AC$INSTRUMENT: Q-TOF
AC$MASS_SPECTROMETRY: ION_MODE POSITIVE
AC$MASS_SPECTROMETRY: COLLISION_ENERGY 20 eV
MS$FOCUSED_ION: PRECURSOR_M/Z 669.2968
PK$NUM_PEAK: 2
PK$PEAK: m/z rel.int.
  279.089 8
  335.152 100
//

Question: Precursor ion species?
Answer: [2M+H]+
Question: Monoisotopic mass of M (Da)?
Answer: 334.1441
Question: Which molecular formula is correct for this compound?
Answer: C16H19FN4O3
